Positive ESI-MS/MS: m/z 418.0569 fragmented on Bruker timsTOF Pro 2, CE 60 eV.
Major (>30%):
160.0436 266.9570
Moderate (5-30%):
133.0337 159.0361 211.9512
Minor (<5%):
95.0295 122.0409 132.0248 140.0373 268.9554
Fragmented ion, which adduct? [M+H]+. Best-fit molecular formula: C19H17BrFN3O2. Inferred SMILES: Brc1cn(-c2ccccc2F)nc1C(=O)Nc1ccccc1OCCC.
